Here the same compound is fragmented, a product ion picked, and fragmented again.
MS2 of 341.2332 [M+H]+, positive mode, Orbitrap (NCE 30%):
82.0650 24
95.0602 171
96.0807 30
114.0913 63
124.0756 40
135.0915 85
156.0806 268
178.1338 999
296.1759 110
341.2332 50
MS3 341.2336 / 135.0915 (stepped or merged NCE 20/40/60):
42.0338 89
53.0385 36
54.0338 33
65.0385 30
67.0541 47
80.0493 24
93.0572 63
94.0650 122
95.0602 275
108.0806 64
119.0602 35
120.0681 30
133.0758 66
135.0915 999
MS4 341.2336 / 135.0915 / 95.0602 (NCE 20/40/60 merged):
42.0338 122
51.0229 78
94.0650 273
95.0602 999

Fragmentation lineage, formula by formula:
C20H29N4O+, minus C12H18N2O gives C8H11N2+, minus C3H4 gives C5H7N2+
{"formula": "C20H28N4O", "smiles": "CC(C)c1ccccc1NC(=O)CN1CCC(Cc2cnn(C)c2)C1"}
